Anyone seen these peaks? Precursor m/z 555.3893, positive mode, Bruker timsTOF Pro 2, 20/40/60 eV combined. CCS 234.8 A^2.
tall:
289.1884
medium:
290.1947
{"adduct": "[2M+Na]+", "neutral_mass": "266.1994", "formula": "C15H26N2O2", "fragments": "289.1884 C15H26N2NaO2+"}
